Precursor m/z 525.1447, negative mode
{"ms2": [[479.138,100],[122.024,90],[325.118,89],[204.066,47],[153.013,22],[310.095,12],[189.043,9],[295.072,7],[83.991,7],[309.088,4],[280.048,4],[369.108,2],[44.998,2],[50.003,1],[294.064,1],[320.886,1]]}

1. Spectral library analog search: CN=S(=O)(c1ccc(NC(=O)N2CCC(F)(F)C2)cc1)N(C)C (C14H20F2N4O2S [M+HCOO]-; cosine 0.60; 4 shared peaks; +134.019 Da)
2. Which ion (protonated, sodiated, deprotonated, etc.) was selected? [M+HCOO]-
3. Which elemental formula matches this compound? C24H24N4O5S
4. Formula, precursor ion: C25H25N4O7S-
5. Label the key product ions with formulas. 479.138 C24H23N4O5S-; 309.088 C17H13N2O4-; 153.013 C6H5N2OS-; 83.991 C3H2NS-
6. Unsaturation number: 15
7. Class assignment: Organooxygen compounds / Ethers
8. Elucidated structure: COc1cc(Oc2ccnc3cc(OC)c(OC)cc23)ccc1NC(=O)NC(C)c1nccs1
9. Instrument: Orbitrap ID-X
10. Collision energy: stepped or merged NCE 15/20/60
